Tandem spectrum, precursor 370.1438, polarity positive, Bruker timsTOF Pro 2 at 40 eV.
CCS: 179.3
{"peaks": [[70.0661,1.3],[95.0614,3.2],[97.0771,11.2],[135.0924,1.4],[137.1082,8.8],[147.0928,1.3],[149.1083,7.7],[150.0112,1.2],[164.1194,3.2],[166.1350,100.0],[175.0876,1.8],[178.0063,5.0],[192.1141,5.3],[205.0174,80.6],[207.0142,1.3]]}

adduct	[M+H]+
formula	C19H20ClN5O
precursor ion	C19H21ClN5O+
groups	amide, benzene ring, piperidine, pyrazole, aryl chloride
smiles	Cc1cc(C2CCCN(C(=O)c3c[nH]nc3-c3cccc(Cl)c3)C2)[nH]n1
